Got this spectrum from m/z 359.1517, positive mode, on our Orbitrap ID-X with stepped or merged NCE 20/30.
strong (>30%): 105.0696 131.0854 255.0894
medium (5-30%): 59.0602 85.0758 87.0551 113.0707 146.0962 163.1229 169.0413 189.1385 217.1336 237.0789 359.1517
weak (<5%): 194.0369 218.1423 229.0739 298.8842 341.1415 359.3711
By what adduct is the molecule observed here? [M+H]+
Annotated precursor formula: C20H24ClN2O2+
From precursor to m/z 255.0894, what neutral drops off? C8H8
Give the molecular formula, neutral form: C20H23ClN2O2
Total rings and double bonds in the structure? 10
Give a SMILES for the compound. Cc1cc(OC(C)C(=O)NN=CCC(C)c2ccccc2)ccc1Cl
Molecule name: 2-(4-chloro-3-methylphenoxy)-N'-[(1E)-3-phenylbutylidene]propanehydrazide
